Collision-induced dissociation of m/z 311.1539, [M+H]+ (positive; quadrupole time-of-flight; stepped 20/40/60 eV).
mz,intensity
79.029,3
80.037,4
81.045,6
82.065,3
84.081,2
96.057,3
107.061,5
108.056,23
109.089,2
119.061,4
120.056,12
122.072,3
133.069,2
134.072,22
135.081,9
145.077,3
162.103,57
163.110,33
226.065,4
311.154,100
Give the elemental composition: C14H22N4O2S
Can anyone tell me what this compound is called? N-cyclopentyl-1-(pyrazin-2-yl)piperidine-3-sulfonamide
Structure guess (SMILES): O=S(=O)(NC1CCCC1)C1CCCN(c2cnccn2)C1
